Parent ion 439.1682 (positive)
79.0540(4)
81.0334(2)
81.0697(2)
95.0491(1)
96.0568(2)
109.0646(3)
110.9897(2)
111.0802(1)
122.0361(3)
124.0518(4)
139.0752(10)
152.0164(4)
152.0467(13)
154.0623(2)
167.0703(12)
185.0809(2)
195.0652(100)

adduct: [M+H]+
candidate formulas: C19H24ClF5N4 (-0.1 ppm), C14H30ClF2N4O5P (-0.3 ppm), C24H26N2O4S (-0.9 ppm), C11H22F4N8O6 (+2.5 ppm), C18H32Cl2N4O2S (-3.1 ppm); 116 CHNOPSFCl formulas within 5 ppm
formula: C24H26N2O4S
precursor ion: C24H27N2O4S+
fragments: 195.0652 C10H11O4+; 167.0703 C9H11O3+; 152.0467 C8H8O3+
smiles: COc1cc(C(=O)NCC(c2cccs2)N2CCc3ccccc32)cc(OC)c1OC
instrument: Orbitrap ID-X
collision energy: NCE 60%
